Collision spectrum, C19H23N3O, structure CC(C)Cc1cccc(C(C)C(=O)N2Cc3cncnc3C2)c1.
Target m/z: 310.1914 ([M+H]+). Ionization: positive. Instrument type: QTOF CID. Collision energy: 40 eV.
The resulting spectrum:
68.050	4
91.055	11
94.053	4
95.061	24
105.045	4
105.071	28
117.070	4
118.078	2
119.086	44
120.056	12
122.072	52
133.102	3
148.051	2
161.133	100
238.160	3
Collision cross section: 186.0
